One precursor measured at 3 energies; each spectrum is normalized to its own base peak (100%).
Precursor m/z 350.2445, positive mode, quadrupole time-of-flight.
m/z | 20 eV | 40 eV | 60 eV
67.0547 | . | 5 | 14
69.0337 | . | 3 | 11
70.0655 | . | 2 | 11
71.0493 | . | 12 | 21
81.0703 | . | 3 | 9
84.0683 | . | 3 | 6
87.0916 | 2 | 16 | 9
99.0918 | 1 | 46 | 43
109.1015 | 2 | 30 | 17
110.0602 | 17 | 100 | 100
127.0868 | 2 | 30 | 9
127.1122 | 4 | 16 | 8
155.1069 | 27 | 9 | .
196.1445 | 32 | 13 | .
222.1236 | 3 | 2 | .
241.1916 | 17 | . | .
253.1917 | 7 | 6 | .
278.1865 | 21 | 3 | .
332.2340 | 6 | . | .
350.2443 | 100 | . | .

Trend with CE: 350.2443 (C19H32N3O3+) dominant early, 110.0602 (C6H8NO+) dominant late.
Question: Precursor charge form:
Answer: [M+H]+
Question: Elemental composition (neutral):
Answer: C19H31N3O3
Question: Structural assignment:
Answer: Cc1nc(CN2CCN(C(=O)C3CCCOC3C(C)C)CC2)oc1C
